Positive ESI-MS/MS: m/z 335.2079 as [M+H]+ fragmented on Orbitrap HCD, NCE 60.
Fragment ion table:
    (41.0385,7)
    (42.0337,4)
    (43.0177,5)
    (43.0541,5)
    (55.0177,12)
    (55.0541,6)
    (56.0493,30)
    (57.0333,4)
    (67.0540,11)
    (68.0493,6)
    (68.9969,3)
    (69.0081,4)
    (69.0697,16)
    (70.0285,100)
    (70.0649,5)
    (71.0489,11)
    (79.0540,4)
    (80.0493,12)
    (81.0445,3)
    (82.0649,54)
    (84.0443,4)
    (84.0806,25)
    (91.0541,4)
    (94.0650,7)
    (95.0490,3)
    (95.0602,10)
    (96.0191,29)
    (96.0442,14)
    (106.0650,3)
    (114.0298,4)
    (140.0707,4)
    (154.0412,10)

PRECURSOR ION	C17H27N4O3+
FRAGMENTS	82.0649 C5H8N+, 70.0285 C3H4NO+, 56.0493 C3H6N+
DIAGNOSTIC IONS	84.0806 = tetrahydropyridinium (piperidine type)
FORMULA	C17H26N4O3
RDBE	7
SMILES	O=C(c1cn(C2CCC2O)nn1)N1CCC(OC2CCCC2)CC1
